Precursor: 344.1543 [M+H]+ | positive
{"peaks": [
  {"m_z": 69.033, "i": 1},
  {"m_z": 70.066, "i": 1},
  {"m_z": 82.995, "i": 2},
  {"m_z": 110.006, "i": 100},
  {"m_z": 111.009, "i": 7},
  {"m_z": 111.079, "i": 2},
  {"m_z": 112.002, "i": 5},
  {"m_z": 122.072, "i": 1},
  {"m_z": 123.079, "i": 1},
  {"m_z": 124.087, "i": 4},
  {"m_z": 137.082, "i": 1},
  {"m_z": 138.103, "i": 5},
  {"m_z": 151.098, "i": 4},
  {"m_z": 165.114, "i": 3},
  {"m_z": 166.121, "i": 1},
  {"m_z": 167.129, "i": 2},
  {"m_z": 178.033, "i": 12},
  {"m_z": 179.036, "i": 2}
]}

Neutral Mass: 343.1467
Candidate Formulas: C17H21N5OS (+1.0 ppm), C12H16F3N9 (-3.1 ppm), C11H24Cl2FN7 (+4.7 ppm), C11H23F2N5O3S (-5.7 ppm), C15H31Cl2NOS (-9.7 ppm); 50 CHNOPSFCl formulas within 10 ppm
Formula: C17H21N5OS
Smiles: Cc1oc(-c2ccsc2)nc1CN1CCn2c(nnc2C(C)C)C1
Instrument: Bruker timsTOF Pro 2
Collision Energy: 60 eV
Ccs: 174.8
